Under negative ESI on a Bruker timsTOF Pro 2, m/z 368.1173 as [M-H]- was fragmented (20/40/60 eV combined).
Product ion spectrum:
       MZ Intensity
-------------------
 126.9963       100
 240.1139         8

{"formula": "C20H20ClN3O2", "fragments": "240.1139 C14H14N3O-; 126.9963 C6H4ClO-", "smiles": "N#Cc1ccc(NCC(=O)N2CCC(Oc3ccccc3Cl)CC2)cc1"}
